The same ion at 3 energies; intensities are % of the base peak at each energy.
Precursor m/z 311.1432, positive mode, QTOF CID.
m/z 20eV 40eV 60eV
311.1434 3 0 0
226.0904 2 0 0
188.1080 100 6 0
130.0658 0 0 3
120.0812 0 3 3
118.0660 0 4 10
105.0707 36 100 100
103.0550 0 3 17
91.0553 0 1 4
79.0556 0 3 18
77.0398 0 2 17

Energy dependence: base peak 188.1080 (C12H14NO+) at low CE -> 105.0707 (C8H9+) at high CE.
adduct	[M+H]+
formula	C15H22N2O3S
smiles	CCCS(=O)(=O)NCc1ccccc1CN1CCCC1=O
